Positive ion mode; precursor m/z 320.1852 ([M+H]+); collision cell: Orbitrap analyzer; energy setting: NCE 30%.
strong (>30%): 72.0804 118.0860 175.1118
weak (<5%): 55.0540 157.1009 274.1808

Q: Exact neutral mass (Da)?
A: 319.1784
Q: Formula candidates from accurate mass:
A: C16H27F2NOS (-0.7 ppm), C18H25NO4 (-1.4 ppm), C19H26FNS (+2.9 ppm), C9H24F3N7S (+4.1 ppm); 11 CHNOPSFCl formulas within 5 ppm
Q: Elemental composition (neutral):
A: C18H25NO4
Q: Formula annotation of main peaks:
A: 175.1118 C12H15O+; 118.0860 C5H12NO2+; 72.0804 C4H10N+
Q: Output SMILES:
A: CC(C)C(NC(=O)Cc1ccc2c(c1)CCC(C)(C)O2)C(=O)O
